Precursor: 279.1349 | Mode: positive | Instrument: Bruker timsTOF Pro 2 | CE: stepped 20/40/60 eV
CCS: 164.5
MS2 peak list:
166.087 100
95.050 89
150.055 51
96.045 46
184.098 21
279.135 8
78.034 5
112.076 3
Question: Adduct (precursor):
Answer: [M+H]+
Question: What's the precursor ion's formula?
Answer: C14H19N2O4+
Question: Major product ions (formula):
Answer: 184.098 C9H14NO3+, 166.087 C9H12NO2+, 150.055 C8H8NO2+, 96.045 C5H6NO+, 95.050 C6H7O+
Question: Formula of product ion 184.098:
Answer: C9H14NO3+
Question: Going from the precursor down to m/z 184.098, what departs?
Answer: C5H5NO
Question: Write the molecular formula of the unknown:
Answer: C14H18N2O4
Question: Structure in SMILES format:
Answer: O=C(CCn1ccccc1=O)NC1CCCC1C(=O)O
